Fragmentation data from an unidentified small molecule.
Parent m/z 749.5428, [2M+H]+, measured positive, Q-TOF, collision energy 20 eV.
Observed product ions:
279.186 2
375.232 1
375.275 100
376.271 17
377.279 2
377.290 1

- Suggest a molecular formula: C21H34N4O2
- Known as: 3-(3-cyclohexyl-1-methyl-1H-pyrazol-4-yl)-1-{1-oxaspiro[5.5]undecan-4-yl}urea
- Report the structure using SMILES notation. Cn1cc(NC(=O)NC2CCOC3(CCCCC3)C2)c(C2CCCCC2)n1
